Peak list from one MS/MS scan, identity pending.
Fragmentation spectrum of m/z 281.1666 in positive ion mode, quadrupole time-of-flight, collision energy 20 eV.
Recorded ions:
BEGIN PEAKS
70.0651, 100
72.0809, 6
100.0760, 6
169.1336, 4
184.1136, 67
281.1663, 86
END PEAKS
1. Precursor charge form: [M+H]+
2. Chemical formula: C15H21FN2O2
3. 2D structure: C(=O)(NCC(CC)Oc1ccccc1F)C1CCCN1
